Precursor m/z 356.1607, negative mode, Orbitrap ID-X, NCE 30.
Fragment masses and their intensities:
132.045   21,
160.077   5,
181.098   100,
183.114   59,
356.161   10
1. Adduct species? [M-H]-
2. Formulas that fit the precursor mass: C10H22F3N9S (+2.5 ppm), C19H23N3O4 (-2.5 ppm), C19H29ClFNS (-3.8 ppm); 24 CHNOPSFCl formulas within 5 ppm
3. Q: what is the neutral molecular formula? C19H23N3O4
4. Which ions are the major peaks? 183.114 C9H15N2O2-, 181.098 C9H13N2O2-, 160.077 C10H10NO-, 132.045 C8H6NO-
5. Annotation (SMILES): CC(=O)N1c2ccccc2C2(O)CC3C(=O)NC(CC(C)C)C(=O)N3C12
6. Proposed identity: Protubonine A
